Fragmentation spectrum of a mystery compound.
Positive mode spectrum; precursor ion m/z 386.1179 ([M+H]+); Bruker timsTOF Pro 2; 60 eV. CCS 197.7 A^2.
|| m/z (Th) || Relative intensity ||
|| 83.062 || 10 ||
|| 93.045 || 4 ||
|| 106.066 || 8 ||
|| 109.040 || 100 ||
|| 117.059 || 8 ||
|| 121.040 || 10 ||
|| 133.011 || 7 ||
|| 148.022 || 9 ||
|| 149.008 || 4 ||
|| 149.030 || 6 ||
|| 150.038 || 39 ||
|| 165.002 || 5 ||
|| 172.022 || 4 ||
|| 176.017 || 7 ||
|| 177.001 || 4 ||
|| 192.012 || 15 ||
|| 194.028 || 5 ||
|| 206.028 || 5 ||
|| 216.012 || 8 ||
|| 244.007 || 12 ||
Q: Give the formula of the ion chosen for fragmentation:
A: C19H20N3O4S+
Q: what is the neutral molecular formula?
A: C19H19N3O4S
Q: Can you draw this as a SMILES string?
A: Cc1c(C(=O)Nc2ccc3sc(C(=O)O)cc3c2)cnn1C1CCOCC1
